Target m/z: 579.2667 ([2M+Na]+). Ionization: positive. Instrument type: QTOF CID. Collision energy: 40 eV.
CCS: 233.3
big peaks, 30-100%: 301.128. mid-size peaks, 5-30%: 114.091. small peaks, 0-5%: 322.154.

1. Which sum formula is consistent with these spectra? C13H18N4O3
2. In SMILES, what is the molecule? C(#N)c1cn(CC)c(=O)n(CCCC(=O)N(C)C)c1=O
3. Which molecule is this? 4-(5-cyano-3-ethyl-2,6-dioxo-1,2,3,6-tetrahydropyrimidin-1-yl)-N,N-dimethylbutanamide
